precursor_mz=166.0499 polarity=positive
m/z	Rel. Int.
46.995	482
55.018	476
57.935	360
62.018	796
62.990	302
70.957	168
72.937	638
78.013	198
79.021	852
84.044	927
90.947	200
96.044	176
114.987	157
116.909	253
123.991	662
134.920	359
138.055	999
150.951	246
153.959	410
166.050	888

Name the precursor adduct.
[M+H-H2O]+
Which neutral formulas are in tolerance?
C8H9NO4 (+0.2 ppm), C6H11F2NOS (+1.3 ppm)
Composition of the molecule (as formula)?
C8H9NO4
Substructure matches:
carboxylic acid; pyridine
Best-matching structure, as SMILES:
Cc1cc(O)cc(=O)n1CC(=O)O
MS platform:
Orbitrap ID-X, MSn scans merged into one pseudo-MS2
Energy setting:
stepped or merged NCE 20/30/40/60
